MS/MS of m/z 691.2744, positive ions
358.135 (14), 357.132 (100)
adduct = [2M+Na]+
formula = C19H18N4O2
instrument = Bruker timsTOF Pro 2
collision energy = 40 eV
ccs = 290.7
